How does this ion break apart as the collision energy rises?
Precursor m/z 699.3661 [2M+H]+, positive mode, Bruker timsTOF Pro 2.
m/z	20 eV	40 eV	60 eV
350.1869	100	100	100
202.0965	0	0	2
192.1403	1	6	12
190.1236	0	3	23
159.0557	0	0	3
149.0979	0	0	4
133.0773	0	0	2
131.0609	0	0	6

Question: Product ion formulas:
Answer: 350.1869 C21H24N3O2+; 192.1403 C12H18NO+; 190.1236 C12H16NO+
Question: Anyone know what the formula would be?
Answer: C21H23N3O2
Question: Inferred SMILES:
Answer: c1[nH]c2ncccc2c1CC(=O)N1C(C)Cc2cc(OC)ccc2C1C
